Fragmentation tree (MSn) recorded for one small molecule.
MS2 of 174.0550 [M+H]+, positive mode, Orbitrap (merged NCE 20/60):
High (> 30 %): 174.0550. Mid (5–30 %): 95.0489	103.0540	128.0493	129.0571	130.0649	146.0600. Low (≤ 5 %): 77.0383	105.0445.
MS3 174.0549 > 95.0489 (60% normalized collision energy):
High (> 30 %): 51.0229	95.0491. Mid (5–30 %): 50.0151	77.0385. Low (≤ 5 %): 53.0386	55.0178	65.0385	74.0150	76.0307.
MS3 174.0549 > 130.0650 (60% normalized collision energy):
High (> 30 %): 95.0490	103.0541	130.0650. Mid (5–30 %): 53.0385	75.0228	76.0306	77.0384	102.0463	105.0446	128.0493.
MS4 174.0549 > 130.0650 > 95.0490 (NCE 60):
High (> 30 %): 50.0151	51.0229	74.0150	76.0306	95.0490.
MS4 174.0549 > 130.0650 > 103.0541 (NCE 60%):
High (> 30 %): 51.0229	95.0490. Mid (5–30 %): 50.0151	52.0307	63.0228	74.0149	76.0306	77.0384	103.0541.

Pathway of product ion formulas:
C10H8NO2+ -(CO2)-> C9H8N+ -(CHN)-> C8H7+
Assigned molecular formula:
C10H7NO2
Candidate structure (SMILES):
c1ccc(C(=O)O)c2ccncc12
Identify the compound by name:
Isoquinoline-5-carboxylic acid
